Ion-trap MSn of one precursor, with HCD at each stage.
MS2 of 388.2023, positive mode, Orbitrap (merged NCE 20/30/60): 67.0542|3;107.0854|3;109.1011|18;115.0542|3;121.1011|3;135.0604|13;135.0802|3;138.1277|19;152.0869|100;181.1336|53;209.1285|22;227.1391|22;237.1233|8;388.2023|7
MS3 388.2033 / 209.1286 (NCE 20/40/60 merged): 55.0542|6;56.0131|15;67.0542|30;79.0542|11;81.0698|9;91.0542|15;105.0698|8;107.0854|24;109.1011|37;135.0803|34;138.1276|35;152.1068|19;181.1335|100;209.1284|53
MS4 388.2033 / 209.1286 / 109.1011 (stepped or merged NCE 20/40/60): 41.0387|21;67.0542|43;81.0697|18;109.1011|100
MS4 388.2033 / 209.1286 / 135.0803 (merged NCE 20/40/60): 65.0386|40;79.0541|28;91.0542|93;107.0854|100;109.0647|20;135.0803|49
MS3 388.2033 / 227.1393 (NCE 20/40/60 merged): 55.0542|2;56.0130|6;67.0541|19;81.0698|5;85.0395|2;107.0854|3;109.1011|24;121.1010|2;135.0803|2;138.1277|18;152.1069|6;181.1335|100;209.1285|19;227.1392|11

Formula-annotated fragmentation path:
C21H27FN3O3+, minus C10H10FNO gives C11H17N2O2+, minus C3H4N2O2 gives C8H13+
C21H27FN3O3+, minus C10H10FNO gives C11H17N2O2+, minus C2H6N2O gives C9H11O+
ADDUCT	[M+H-H2O]+
FORMULA	C21H28FN3O4
SMILES	CC1CC(C)CC2(C1)NC(=O)N(CC(=O)NC(C)C(O)c1ccc(F)cc1)C2=O
